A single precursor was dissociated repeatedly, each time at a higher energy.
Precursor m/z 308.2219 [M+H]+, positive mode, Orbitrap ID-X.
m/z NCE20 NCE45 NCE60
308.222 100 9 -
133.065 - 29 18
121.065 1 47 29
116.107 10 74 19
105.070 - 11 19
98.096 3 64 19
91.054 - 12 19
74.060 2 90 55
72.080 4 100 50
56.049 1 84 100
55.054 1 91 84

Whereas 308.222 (C18H30NO3+) is the most intense fragment under gentle conditions, 56.049 (C3H6N+) prevails under harsh ones.
{"fragments": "133.065 C9H9O+; 121.065 C8H9O+; 116.107 C6H14NO+; 105.070 C8H9+; 98.096 C6H12N+; 91.054 C7H7+; 74.060 C3H8NO+; 72.080 C4H10N+", "formula": "C18H29NO3", "smiles": "CC(C)NCC(O)COc1ccc(CCOCC2CC2)cc1", "name": "Levobetaxolol"}
